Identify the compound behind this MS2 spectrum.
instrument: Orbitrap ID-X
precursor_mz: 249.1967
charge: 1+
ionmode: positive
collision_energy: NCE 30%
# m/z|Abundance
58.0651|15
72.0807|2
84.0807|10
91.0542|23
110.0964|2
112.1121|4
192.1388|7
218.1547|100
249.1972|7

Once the [M+H]+ adduct is accounted for, M = 249.1967 - 1.0073 = 248.1894 Da.
5 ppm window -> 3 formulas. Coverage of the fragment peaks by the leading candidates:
C15H24N2O +2.3 ppm, 100%
C12H25FN2O2 -2.3 ppm, 80%
C13H29O2P -4.4 ppm, 0%
Most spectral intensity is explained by C15H24N2O; it sits at +2.3 ppm with RDBE 5.
Taking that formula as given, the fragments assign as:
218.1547 C14H20NO+, loss of methylamine (CH5N)
192.1388 C12H18NO+, loss of C3H7N
112.1121 C7H14N+, loss of C8H11NO
91.0542 C7H7+, loss of C8H18N2O; benzyl/tropylium
84.0807 C5H10N+, loss of C10H15NO; tetrahydropyridinium (piperidine type)
58.0651 C3H8N+, loss of C12H17NO
Structural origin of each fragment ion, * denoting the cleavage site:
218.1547 *CCN1CCC(OCc2ccccc2)CC1
192.1388 *N1CCC(OCc2ccccc2)CC1
112.1121 *CCN1CCC(*)CC1
91.0542 *Cc1ccccc1
Structure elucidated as CNCCN1CCC(OCc2ccccc2)CC1; its formula is C15H24N2O.
